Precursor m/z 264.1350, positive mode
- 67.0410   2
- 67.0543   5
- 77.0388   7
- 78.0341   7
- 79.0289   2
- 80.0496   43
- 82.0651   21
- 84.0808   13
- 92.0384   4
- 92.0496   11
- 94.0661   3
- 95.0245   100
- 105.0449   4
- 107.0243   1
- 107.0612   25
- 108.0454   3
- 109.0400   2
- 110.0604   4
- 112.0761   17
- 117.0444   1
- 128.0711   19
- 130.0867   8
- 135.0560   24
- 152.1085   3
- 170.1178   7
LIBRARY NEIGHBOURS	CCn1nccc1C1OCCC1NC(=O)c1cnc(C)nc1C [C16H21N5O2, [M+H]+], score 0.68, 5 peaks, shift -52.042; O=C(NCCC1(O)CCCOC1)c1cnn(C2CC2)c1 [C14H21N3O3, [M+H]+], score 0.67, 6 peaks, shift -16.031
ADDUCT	[M+H]+
CANDIDATE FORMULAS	C13H17N3O3 (+2.8 ppm), C11H19F2N3S (+3.6 ppm), C12H22ClNO3 (-4.2 ppm), C11H14FN7 (-6.6 ppm), C7H18N7O2P (+6.7 ppm); 11 CHNOPSFCl formulas within 10 ppm
FORMULA	C13H17N3O3
FRAGMENTS	107.0612 C6H7N2+; 95.0245 C4H3N2O+; 80.0496 C5H6N+
NAME	1-(1-cyclopropyl-1H-pyrazole-5-carbonyl)piperidine-4-carboxylic acid
SMILES	C1CN(C(=O)c2ccnn2C2CC2)CCC1C(=O)O
INSTRUMENT	Bruker timsTOF Pro 2
COLLISION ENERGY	40 eV
CCS	161.0
